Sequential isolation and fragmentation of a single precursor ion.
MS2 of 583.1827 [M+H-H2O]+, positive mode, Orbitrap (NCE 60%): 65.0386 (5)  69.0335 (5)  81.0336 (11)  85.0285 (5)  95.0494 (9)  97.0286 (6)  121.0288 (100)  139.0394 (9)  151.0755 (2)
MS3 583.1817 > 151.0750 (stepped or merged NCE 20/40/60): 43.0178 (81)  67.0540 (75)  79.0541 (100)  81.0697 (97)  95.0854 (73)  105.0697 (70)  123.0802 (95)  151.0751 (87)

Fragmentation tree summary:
C30H31O12+ -(C21H20O10)-> C9H11O2+
FORMULA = C30H32O13
CLASS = Lipids and lipid-like molecules > Prenol lipids
NAME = mudanpioside C
SMILES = CC12CC3(O)OC(O1)C1(COC(=O)c4ccccc4)C3CC21OC1OC(COC(=O)c2ccc(O)cc2)C(O)C(O)C1O
MAIN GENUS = Paeonia
